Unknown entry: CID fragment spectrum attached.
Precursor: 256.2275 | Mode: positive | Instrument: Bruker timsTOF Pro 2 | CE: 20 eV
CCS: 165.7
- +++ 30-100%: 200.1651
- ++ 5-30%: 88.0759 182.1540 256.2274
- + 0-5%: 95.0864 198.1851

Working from [M+H]+: M = 256.2275 - 1.0073 = 255.2202 Da.
The 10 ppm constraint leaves C15H29NO2 alone (+1.5 ppm, RDBE 2).
Identify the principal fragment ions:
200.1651 C11H22NO2+, loss of C4H8
182.1540 C11H20NO+, loss of C4H10O
88.0759 C4H10NO+, loss of C11H20O
Annotated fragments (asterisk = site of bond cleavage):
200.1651 *OC(C)(C)C(*)NC1CCC(CO)CC1
Pretty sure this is C(O)C1CCC(NC2CC(C)(C)OC2(C)C)CC1 - formula checks out as C15H29NO2.
